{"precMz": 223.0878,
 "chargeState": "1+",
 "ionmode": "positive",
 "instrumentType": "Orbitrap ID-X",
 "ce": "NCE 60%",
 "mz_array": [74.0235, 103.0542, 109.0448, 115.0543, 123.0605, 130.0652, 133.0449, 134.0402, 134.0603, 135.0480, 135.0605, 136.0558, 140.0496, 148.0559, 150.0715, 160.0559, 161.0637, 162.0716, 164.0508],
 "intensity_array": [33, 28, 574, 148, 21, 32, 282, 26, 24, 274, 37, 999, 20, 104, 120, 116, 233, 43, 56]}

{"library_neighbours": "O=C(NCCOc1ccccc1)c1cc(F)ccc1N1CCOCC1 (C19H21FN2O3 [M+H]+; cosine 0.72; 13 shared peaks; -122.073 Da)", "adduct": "[M+H]+", "candidate_formulas": "C11H11FN2O2 (+0.3 ppm), C13H15ClO (-2.8 ppm), C6H12ClFN6 (+4.2 ppm); 5 CHNOPSFCl formulas within 5 ppm", "formula": "C11H11FN2O2", "precursor_ion": "C11H12FN2O2+", "class": "Organoheterocyclic compounds / Indoles and derivatives", "name": "6-Fluoro-DL-tryptophan", "smiles": "NC(Cc1c[nH]c2cc(F)ccc12)C(=O)O"}
